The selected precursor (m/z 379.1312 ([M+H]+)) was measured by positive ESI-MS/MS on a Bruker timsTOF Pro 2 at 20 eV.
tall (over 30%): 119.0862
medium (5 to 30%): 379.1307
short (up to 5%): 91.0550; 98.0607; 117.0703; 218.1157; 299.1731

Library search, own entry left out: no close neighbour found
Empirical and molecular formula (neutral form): C16H21F3N2O3S
Ion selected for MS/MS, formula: C16H22F3N2O3S+
Top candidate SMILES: Cc1ccc(CCN(CC(F)(F)F)C(=O)C2CCN(C)S2(=O)=O)cc1
